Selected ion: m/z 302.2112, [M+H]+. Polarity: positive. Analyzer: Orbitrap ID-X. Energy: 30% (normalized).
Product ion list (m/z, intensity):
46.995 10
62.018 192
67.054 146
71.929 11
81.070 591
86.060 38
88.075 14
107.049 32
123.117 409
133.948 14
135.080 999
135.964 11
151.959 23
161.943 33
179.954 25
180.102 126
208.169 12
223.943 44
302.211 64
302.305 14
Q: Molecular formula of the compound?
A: C19H27NO2
Q: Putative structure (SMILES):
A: CCC(Oc1ccccc1)C(=O)NC(C)C1CC2CCC1C2
